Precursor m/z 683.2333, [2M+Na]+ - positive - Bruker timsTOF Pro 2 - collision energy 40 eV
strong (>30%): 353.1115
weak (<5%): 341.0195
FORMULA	C17H18N2O5
FRAGMENTS	353.1115 C17H18N2NaO5+
RDBE	10
